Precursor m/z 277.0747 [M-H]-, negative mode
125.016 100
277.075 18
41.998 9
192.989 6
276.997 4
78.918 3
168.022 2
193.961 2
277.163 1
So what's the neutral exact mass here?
278.0822
Based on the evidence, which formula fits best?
C14H15ClN2O2
What's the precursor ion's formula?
C14H14ClN2O2-
Interpreted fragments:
125.016 C7H6Cl-, 41.998 CNO-
Substructure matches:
amide; benzene ring; aryl chloride
Structure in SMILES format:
Cc1noc(C)c1CNC(=O)Cc1cccc(Cl)c1
Instrument:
Orbitrap ID-X, MSn scans merged into one pseudo-MS2
Energy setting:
stepped or merged NCE 15/20/40/60
